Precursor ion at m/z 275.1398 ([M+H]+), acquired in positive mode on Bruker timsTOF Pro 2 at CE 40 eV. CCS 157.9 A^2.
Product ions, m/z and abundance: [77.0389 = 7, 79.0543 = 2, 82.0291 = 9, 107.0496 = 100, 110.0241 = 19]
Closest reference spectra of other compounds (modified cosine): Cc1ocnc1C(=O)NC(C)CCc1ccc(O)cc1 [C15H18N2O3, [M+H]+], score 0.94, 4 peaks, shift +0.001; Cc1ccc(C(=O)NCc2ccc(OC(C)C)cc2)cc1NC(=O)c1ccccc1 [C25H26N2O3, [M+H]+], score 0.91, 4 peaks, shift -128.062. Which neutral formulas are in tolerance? C15H18N2O3 (+2.8 ppm), C13H20F2N2S (+3.6 ppm), C14H23ClO3 (-3.8 ppm), C10H19ClN6O (+6.0 ppm); 19 CHNOPSFCl formulas within 10 ppm. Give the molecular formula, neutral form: C15H18N2O3. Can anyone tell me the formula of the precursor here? C15H19N2O3+. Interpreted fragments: 110.0241 C5H4NO2+, 107.0496 C7H7O+, 82.0291 C4H4NO+, 77.0389 C6H5+. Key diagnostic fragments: 107.0496 = hydroxybenzyl, 77.0389 = phenyl. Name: N-[4-(4-hydroxyphenyl)butan-2-yl]-2-(1,2-oxazol-3-yl)acetamide. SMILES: CC(CCc1ccc(O)cc1)NC(=O)Cc1ccon1.
